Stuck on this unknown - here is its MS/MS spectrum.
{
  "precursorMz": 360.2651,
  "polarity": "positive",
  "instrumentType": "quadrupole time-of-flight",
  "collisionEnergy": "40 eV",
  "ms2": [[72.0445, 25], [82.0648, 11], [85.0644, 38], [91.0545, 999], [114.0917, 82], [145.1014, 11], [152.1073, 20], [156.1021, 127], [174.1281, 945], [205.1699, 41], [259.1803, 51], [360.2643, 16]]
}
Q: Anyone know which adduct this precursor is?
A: [M+H]+
Q: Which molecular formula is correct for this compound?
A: C21H33N3O2
Q: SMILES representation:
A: CN(C(=O)CCNC(=O)C(C)(C)C)C1CCN(Cc2ccccc2)CC1
